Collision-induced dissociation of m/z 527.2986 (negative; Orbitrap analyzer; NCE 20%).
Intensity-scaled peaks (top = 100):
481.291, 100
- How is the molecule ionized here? [M+HCOO]-
- Best-fit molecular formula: C26H38N6O3
- Chemotaxonomic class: Carboxylic acids and derivatives / Amino acids, peptides, and analogues
- Molecular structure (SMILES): NC(=O)C(Cc1ccccc1)NC(=O)C(CCCN=C(N)N)NC(=O)C12CC3CC(CC(C3)C1)C2
